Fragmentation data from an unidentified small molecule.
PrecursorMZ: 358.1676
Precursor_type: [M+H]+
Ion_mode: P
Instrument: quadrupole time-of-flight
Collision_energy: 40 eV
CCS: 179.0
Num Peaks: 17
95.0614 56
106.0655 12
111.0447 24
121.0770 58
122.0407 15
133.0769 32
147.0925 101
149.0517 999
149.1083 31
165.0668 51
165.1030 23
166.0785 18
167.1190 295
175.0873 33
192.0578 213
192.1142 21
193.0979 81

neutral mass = 357.1601
fragments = 193.0979 C10H13N2O2+, 192.0578 C9H7FN3O+, 165.0668 C8H9N2O2+, 149.0517 C8H6FN2+
formula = C18H20FN5O2
groups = amide; benzene ring; imidazole; pyrazole; aryl fluoride
smiles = Cn1nccc1C1OCCCC1C(=O)NCc1nc2cc(F)ccc2[nH]1
